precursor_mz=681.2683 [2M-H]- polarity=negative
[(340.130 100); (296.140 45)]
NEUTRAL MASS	341.1376
FORMULA	C18H19N3O4
FRAGMENTS	340.130 C18H18N3O4-; 296.140 C17H18N3O2-
GROUPS	carboxylic acid, amide, benzene ring, furan, pyrazole
SMILES	c1cc2oc(C(=O)O)cc2cc1NC(=O)c1cn(C(C)(C)C)nc1C
INSTRUMENT	Bruker timsTOF Pro 2
COLLISION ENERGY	20 eV
CCS	269.6
